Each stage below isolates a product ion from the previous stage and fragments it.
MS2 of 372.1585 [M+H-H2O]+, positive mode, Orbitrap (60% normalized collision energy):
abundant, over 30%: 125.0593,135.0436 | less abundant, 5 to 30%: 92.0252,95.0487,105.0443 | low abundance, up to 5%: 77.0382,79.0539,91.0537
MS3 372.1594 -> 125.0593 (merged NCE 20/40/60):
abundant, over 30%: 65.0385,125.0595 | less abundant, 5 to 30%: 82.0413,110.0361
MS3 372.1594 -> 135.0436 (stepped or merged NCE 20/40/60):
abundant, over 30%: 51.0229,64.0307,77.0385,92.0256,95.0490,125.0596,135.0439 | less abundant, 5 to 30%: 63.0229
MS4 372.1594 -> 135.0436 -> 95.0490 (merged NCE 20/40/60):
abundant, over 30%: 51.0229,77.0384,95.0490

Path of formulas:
C24H22NO3+ -(C16H15NO)-> C8H7O2+ -(C2O)-> C6H7O+
Formula: C24H23NO4
Smiles: CCC(Oc1cccc(NC(=O)c2cccc(OC)c2)c1)C(=O)c1ccccc1
